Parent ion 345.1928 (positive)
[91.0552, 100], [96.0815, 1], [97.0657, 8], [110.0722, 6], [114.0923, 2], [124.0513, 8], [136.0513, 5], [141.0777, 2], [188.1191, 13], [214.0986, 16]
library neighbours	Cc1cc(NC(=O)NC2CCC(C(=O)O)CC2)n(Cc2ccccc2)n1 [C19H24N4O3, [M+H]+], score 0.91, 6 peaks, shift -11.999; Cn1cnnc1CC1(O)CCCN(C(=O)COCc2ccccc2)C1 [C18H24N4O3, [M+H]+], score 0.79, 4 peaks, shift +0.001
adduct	[M+H]+
neutral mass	344.1848
formula	C18H24N4O3
fragments	214.0986 C12H12N3O+, 188.1191 C11H14N3+, 124.0513 C5H6N3O+, 97.0657 C6H9O+, 91.0552 C7H7+
smiles	Cc1cc(NC(=O)NCC2(O)CCOCC2)n(Cc2ccccc2)n1
name	3-(1-benzyl-3-methyl-1H-pyrazol-5-yl)-1-[(4-hydroxyoxan-4-yl)methyl]urea
instrument	Bruker timsTOF Pro 2
collision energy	40 eV
ccs	187.8
